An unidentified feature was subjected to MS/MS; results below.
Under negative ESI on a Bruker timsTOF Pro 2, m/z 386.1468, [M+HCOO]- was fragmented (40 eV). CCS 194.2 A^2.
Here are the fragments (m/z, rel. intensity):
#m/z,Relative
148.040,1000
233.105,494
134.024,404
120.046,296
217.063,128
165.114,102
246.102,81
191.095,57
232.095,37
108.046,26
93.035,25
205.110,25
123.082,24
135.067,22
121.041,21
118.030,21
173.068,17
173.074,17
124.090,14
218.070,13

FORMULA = C17H19N5O3
SMILES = O=C(Cn1c(=O)oc2ccccc21)N1CCn2c(nnc2C(C)C)C1
